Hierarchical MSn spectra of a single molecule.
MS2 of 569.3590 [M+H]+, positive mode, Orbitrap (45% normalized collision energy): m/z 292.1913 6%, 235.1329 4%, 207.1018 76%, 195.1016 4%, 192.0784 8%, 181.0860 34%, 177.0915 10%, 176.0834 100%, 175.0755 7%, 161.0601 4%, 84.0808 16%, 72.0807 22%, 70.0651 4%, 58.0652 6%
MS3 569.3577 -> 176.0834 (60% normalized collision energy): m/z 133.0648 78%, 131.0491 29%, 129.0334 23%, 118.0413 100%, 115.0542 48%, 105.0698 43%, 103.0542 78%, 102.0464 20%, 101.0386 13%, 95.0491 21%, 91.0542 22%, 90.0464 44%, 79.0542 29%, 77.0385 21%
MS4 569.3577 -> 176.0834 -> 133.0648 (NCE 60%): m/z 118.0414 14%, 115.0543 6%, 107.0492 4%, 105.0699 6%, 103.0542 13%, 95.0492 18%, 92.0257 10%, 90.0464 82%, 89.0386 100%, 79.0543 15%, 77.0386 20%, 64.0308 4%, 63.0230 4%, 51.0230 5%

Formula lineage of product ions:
C33H49N2O6+ -(C22H37N2O4)-> C11H12O2+ -(C2H3O)-> C9H9O+
FORMULA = C33H48N2O6
SMILES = C1CCN(CCCC=Cc2cc(OC)c(OC)c(OC)c2)CCN1CCCC=Cc1cc(OC)c(OC)c(OC)c1
